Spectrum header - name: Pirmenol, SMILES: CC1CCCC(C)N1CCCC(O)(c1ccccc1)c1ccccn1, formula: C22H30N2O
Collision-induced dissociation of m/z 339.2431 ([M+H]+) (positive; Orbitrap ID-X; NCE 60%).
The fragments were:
LARGE | 105.034 [C7H5O+], 126.128 [C8H16N+], 226.123 [C15H16NO+]
MEDIUM | 58.065 [C3H8N+], 80.049 [C5H6N+], 93.057 [C6H7N+], 96.044, 120.081 [C8H10N+], 147.081 [C10H11O+], 149.084 [C9H11NO+], 152.144 [C10H18N+], 167.073 [C12H9N+], 180.081 [C13H10N+], 193.089 [C14H11N+], 208.113 [C15H14N+], 209.120 [C15H15N+]
SMALL | 55.054 [C4H7+], 91.054 [C7H7+], 117.057 [C8H7N+]
